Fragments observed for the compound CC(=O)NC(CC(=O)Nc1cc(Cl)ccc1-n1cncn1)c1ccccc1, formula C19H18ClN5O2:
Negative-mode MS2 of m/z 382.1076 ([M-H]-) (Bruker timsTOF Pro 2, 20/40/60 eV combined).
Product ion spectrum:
130.041 Th / 58, 166.018 Th / 999, 193.029 Th / 570 = C8H6ClN4-, 217.029 Th / 49 = C10H6ClN4-, 323.071 Th / 21 = C17H12ClN4O-, 340.097 Th / 77 = C17H15ClN5O-, 382.108 Th / 990 = C19H17ClN5O2-
CCS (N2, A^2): 189.8
